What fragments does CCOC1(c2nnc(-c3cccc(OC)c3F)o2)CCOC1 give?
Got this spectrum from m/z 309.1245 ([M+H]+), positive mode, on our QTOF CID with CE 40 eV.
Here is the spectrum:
69.0333 / 181 = C4H5O+ | 71.0491 / 67 = C4H7O+ | 87.0439 / 999 = C4H7O2+ | 95.0292 / 27 = C6H4F+ | 113.0398 / 33 = C6H6FO+ | 115.0756 / 133 = C6H11O2+ | 125.0400 / 49 = C7H6FO+ | 151.0432 / 178 | 153.0353 / 186 | 165.0464 / 59 = C8H6FN2O+ | 193.0411 / 120 = C9H6FN2O2+ | 195.0567 / 134 = C9H8FN2O2+
